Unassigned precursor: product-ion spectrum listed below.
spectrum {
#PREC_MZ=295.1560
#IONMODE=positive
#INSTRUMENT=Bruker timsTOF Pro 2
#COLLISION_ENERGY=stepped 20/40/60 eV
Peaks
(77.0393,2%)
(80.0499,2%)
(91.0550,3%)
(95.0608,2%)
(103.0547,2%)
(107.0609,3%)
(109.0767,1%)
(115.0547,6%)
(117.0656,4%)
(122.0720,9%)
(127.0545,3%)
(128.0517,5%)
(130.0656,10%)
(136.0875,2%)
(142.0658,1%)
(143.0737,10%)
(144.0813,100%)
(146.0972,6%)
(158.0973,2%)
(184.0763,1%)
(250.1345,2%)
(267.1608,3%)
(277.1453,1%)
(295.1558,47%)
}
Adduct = [M+H]+
Formula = C17H18N4O
Smiles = Cc1cc2ccccc2n1CC(=O)N1CCc2[nH]ncc2C1
Name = 2-(2-methyl-1H-indol-1-yl)-1-{1H,4H,5H,6H,7H-pyrazolo[4,3-c]pyridin-5-yl}ethan-1-one
